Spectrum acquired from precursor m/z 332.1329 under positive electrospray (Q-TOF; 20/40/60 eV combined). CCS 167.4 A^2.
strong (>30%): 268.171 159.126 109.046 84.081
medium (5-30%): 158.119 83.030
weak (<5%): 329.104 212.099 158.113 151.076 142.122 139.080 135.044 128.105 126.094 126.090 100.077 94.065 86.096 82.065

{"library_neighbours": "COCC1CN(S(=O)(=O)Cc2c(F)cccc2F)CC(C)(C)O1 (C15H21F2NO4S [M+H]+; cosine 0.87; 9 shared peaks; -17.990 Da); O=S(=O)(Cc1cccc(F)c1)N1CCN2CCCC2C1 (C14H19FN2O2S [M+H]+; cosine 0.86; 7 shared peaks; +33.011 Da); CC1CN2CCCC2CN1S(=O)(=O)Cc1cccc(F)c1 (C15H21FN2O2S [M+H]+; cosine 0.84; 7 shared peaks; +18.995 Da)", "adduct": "[M+H]+", "formula": "C15H22FNO4S", "fragments": "159.126 C8H17NO2+; 158.119 C8H16NO2+; 109.046 C7H6F+; 84.081 C5H10N+", "smiles": "c1ccc(CS(=O)(=O)N2CC(COC)OC(C)(C)C2)cc1F", "name": "4-[(3-fluorophenyl)methanesulfonyl]-6-(methoxymethyl)-2,2-dimethylmorpholine"}
